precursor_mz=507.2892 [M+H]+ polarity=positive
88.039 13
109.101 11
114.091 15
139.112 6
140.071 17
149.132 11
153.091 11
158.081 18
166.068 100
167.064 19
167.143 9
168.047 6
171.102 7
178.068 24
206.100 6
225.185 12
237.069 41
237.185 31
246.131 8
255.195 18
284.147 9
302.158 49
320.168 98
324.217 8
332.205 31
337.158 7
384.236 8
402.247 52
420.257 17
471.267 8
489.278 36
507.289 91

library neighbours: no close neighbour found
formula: C27H42N2O5S
precursor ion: C27H43N2O5S+
fragments: 489.278 C27H41N2O4S+, 471.267 C27H39N2O3S+, 324.217 C18H30NO4+
rdbe: 8
class: Epothilones and analogues
smiles: CC1(C)C(=O)C(C)C(O)C(C)CCCC2(C)OC2CC(C(C)=Cc2csc(C)n2)NC(=O)CC1O
name: Ixabepilone
instrument: Orbitrap ID-X
collision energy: NCE 20%
